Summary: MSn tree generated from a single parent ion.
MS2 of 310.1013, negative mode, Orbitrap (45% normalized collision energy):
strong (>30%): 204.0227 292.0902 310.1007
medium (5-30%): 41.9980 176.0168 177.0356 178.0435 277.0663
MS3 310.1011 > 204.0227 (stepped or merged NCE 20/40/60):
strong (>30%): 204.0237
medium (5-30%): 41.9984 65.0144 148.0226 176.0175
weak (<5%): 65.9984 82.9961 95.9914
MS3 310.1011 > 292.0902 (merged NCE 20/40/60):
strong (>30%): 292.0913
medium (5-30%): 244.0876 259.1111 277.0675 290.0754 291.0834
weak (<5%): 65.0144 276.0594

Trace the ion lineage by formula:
C17H16N3OS- -(H2O)-> C17H14N3S-
Adduct: [M-H]-
Formula: C17H17N3OS
Smiles: Cc1ccc(NC(=O)CSCc2nc3ccccc3[nH]2)cc1
